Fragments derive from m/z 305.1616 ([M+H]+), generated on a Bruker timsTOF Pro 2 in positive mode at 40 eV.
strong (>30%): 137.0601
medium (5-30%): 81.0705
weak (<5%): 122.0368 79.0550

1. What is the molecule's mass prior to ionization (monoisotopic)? 304.1535
2. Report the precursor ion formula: C15H21N4O3+
3. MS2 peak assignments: 137.0601 C8H9O2+, 81.0705 C6H9+, 79.0550 C6H7+
4. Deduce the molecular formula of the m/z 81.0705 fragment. C6H9+
5. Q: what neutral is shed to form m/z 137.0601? C7H12N4O
6. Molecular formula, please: C15H20N4O3
7. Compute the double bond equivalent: 8
8. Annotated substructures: amide; alcohol; pyrrolidine; furan
9. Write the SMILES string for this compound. CCc1oc(C(=O)N2CCC(O)(Cn3ccnn3)C2)cc1C
